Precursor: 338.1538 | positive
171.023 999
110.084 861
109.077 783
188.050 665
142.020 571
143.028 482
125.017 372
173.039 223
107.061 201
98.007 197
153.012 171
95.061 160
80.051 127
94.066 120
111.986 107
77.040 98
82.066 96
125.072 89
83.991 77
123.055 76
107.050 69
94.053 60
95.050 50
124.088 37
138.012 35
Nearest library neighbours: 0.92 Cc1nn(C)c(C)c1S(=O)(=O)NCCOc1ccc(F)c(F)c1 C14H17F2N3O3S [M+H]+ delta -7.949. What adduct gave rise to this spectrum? [M+H]+. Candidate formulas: C16H23N3O3S (+1.5 ppm), C10H24N7O2PS (+4.6 ppm), C18H24ClNO3 (+6.1 ppm), C9H20FN9O2S (+6.1 ppm), C13H25Cl2N5O (+8.6 ppm); 48 CHNOPSFCl formulas within 10 ppm. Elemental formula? C16H23N3O3S. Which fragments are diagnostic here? 77.040 = phenyl. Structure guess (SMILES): CCC(CNS(=O)(=O)c1c(C)nn(C)c1C)Oc1ccccc1. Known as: 1,3,5-trimethyl-N-(2-phenoxybutyl)-1H-pyrazole-4-sulfonamide. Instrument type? Bruker timsTOF Pro 2. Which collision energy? 60 eV. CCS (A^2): 170.9.
